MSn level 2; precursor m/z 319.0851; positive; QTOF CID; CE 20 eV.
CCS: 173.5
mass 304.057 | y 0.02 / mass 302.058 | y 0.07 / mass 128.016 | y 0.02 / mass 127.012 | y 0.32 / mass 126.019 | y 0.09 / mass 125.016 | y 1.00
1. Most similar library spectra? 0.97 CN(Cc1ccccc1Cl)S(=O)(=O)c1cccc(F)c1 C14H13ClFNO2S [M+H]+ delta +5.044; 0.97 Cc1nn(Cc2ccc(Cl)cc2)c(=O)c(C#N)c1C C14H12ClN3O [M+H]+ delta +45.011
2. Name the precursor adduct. [M+H]+
3. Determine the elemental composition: C16H15ClN2O3
4. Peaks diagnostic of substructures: 125.016 = chlorobenzyl
5. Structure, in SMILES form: NC(=O)c1ccccc1OCC(=O)NCc1cccc(Cl)c1
